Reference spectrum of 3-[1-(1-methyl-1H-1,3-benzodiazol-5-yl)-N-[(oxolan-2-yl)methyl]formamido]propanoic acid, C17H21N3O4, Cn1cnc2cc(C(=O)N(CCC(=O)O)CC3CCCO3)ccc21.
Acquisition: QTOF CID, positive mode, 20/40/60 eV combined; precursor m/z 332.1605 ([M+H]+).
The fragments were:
ABUNDANT: 131.0609; 159.0559 | LESS ABUNDANT: 116.0373; 177.0663; 332.1615 | LOW ABUNDANCE: 90.0339; 104.0493
